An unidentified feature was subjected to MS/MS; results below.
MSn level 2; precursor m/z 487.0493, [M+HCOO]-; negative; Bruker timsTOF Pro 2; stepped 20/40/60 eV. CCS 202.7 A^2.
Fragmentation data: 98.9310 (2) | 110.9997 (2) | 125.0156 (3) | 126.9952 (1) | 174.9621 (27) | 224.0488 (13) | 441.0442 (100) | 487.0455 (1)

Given [M+HCOO]-, one obtains M = 487.0493 - 44.9982 = 442.0511 Da.
Formula: C19H20Cl2N2O4S, -2.2 ppm, RDBE 10 (one of 369 candidates at 10 ppm).
Explained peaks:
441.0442 C19H19Cl2N2O4S-, loss of formic acid from the adduct (CH2O2)
224.0488 C11H11ClNO2-, loss of C9H10ClNO4S
174.9621 C6H4ClO2S-, loss of C14H17ClN2O4
125.0156 C7H6Cl-, loss of C13H15ClN2O6S
Annotated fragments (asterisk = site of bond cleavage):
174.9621 *S(=O)(=O)c1ccccc1Cl
125.0156 *Cc1ccc(Cl)cc1
Here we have 4-(2-chlorobenzenesulfonyl)-N-[2-(4-chlorophenyl)ethyl]morpholine-2-carboxamide, C19H20Cl2N2O4S, whose SMILES is O=C(NCCc1ccc(Cl)cc1)C1CN(S(=O)(=O)c2ccccc2Cl)CCO1.
Configuration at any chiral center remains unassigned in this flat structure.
